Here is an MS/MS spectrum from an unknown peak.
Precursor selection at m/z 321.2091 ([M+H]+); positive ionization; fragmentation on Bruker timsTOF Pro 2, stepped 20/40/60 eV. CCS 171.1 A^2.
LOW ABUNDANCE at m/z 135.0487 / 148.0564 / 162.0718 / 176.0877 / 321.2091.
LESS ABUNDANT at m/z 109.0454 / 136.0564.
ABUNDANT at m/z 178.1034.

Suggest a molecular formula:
C17H25FN4O
Structure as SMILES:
NC(=O)NC1CCN(Cc2c(F)cccc2N2CCCC2)CC1
